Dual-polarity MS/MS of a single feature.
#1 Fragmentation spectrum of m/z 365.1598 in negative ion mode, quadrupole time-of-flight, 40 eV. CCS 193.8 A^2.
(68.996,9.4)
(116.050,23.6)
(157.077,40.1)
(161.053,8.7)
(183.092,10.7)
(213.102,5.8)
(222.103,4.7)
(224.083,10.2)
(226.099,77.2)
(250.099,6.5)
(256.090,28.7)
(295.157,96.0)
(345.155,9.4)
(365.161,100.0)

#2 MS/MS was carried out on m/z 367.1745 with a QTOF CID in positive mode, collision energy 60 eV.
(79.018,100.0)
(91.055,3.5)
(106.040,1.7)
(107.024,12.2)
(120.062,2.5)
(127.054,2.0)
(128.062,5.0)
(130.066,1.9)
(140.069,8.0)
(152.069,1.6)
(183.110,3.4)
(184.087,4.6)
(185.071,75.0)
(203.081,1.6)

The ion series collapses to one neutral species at 366.1671 from 365.1598 as [M-H]-; 366.1672 from 367.1745 as [M+H]+.
{"formula": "C18H21F3N4O", "fragments": "from the [M-H]- precursor, 345.155 C18H19F2N4O-; 295.157 C17H19N4O-; 226.099 C13H12N3O-; 224.083 C13H10N3O-; 157.077 C10H9N2-", "smiles": "C(F)(F)(F)C(C)N1CCN(C(=O)c2cc(Cc3ccccc3)n[nH]2)CC1"}
